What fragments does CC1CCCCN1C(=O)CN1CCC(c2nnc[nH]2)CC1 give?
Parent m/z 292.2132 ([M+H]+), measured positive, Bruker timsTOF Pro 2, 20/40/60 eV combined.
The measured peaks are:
#1 mz 70.0652 intensity 0.023 [C4H8N+]
#2 mz 78.0339 intensity 0.039 [C5H4N+]
#3 mz 95.0607 intensity 0.048 [C5H7N2+]
#4 mz 96.0814 intensity 0.140 [C6H10N+]
#5 mz 107.0487 intensity 0.036 [C7H7O+]
#6 mz 122.0719 intensity 0.820 [C6H8N3+]
#7 mz 165.1142 intensity 1.000 [C8H13N4+]
#8 mz 292.2135 intensity 0.631 [C15H26N5O+]
CCS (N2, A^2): 174.9
